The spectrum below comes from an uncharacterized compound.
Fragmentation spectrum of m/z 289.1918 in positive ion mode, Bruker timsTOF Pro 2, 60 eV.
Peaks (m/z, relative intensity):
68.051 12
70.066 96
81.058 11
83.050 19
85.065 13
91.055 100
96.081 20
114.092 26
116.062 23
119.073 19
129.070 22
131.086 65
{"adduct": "[M+H]+", "formula": "C17H24N2O2", "smiles": "CC1c2ccccc2CCN1C(=O)CNCC1CCCO1", "name": "1-(1-methyl-1,2,3,4-tetrahydroisoquinolin-2-yl)-2-{[(oxolan-2-yl)methyl]amino}ethan-1-one"}
